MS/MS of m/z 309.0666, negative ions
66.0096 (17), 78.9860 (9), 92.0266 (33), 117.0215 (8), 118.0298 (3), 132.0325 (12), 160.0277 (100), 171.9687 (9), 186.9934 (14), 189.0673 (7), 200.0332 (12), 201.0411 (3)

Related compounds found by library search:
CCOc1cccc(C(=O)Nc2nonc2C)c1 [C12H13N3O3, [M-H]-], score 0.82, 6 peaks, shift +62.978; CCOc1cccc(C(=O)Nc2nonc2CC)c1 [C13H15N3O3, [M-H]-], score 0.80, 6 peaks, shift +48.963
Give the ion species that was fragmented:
[M-H]-
Elemental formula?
C12H14N4O4S
Exercise: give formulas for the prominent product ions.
186.9934 C4H3N4O3S-, 78.9860 CH3O2S-, 66.0096 C2N3-
Double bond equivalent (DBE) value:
8
In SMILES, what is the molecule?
CCOc1cccc(C(=O)Nc2nnc(S(C)(=O)=O)[nH]2)c1
MS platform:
Bruker timsTOF Pro 2
CE:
60 eV
CCS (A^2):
176.1
